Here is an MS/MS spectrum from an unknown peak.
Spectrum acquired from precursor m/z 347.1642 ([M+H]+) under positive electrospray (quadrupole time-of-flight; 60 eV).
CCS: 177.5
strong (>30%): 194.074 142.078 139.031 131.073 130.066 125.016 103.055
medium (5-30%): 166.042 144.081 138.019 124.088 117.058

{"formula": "C18H23ClN4O", "smiles": "CC1COC(c2cccc(Cl)c2)CN1Cc1nnc2n1CCCC2"}
